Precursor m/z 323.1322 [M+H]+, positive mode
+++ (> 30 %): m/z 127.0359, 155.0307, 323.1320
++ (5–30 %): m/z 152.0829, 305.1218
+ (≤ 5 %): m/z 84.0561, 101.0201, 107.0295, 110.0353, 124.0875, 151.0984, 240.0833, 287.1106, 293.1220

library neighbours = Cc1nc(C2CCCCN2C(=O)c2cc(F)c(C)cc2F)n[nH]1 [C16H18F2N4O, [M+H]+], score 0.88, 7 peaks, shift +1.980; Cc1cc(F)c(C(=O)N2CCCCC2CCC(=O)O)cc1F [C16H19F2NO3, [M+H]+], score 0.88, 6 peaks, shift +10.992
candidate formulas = C15H16F2N4O2 (+2.5 ppm), C16H25Cl2FO (-5.4 ppm), C12H20F2N4O2S (-8.0 ppm); 49 CHNOPSFCl formulas within 10 ppm
formula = C15H16F2N4O2
precursor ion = C15H17F2N4O2+
rdbe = 9
groups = amide; benzene ring; aryl fluoride
smiles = Cc1n[nH]c(C2OCCC2NC(=O)c2cc(C)c(F)cc2F)n1
instrument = Bruker timsTOF Pro 2
collision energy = stepped 20/40/60 eV
ccs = 169.4
